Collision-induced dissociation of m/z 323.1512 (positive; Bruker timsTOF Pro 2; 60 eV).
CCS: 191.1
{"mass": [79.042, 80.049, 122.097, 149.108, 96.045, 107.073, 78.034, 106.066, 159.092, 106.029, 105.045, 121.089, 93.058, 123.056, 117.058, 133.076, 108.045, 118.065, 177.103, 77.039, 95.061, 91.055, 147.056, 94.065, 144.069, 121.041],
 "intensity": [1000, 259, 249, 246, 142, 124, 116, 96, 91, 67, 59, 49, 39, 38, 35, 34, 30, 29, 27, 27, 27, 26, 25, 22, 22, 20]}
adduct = [M+H]+
neutral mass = 322.1430
precursor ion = C18H19N4O2+
fragments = 159.092 C10H11N2+; 149.108 C9H13N2+; 106.029 C6H4NO+; 105.045 C6H5N2+; 96.045 C5H6NO+; 80.049 C5H6N+; 79.042 C5H5N+; 78.034 C5H4N+
formula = C18H18N4O2
rdbe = 12
groups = amide; benzene ring; pyridine
name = N-[2-methyl-1-(3-phenyl-1,2,4-oxadiazol-5-yl)propyl]pyridine-4-carboxamide
smiles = CC(C)C(NC(=O)c1ccncc1)c1nc(-c2ccccc2)no1
